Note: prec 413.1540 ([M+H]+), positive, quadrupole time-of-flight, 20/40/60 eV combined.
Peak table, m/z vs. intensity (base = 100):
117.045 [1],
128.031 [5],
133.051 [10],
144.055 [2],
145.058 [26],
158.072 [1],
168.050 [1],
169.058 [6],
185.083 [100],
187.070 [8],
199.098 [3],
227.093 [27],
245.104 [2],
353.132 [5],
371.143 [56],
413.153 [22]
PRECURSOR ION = C20H19F2N6O2+
FORMULA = C20H18F2N6O2
GROUPS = amide, nitrile, benzene ring, pyrazole, pyrimidine, aryl fluoride
SMILES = C(Cc1c(C)nc2c(C#N)cnn2c1C)C(=O)Nc1cc(F)c(F)cc1NC(C)=O
